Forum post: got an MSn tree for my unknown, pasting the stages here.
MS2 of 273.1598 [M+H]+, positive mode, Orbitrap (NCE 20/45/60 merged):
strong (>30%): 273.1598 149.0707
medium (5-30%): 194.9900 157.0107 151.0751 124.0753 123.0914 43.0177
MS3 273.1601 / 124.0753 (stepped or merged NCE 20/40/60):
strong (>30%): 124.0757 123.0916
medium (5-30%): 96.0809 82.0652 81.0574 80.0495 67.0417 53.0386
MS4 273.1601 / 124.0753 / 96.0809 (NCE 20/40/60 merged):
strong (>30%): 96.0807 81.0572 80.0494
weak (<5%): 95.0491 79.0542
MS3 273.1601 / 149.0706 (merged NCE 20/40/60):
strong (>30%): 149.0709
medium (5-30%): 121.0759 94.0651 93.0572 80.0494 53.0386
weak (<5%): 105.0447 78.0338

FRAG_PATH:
C16H21N2O2+, minus C9H11NO gives C7H10NO+, minus CO gives C6H10N+
C16H21N2O2+, minus C8H12O gives C8H9N2O+
Formula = C16H20N2O2
Smiles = Cc1ccc(NC(=O)c2cc(C(C)C)oc2C)c(C)n1
